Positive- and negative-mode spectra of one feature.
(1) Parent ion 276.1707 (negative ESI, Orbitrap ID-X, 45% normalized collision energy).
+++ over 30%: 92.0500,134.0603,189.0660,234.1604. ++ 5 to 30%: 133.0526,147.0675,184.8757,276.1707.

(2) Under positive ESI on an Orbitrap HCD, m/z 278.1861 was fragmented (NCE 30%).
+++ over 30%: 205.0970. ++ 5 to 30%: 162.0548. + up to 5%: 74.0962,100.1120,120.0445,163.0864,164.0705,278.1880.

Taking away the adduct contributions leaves 277.1780 from 276.1707 as [M-H]-, 277.1788 from 278.1861 as [M+H]+.
{"formula": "C15H23N3O2", "fragments": "from the [M-H]- precursor, 234.1604 C13H20N3O-; 189.0660 C10H9N2O2-; 134.0603 C8H8NO-; 133.0526 C8H7NO-; 92.0500 C6H6N-", "class": "Benzenoids > Benzene and substituted derivatives > Benzoic acids and derivatives", "name": "N-Acetylprocainamide", "smiles": "CCN(CC)CCNC(=O)c1ccc(NC(C)=O)cc1"}
